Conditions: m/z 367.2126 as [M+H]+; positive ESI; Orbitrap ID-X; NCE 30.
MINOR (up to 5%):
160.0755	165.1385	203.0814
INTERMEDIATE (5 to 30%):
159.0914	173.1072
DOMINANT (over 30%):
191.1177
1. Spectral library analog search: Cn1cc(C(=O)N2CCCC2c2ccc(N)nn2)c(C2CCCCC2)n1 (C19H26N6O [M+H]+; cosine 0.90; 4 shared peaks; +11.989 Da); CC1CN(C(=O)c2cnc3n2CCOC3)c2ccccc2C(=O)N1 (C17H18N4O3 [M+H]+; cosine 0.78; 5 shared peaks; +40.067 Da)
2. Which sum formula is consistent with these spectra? C21H26N4O2
3. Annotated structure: Cn1cc(C(=O)NCCC2C(=O)Nc3ccccc32)c(C2CCCCC2)n1
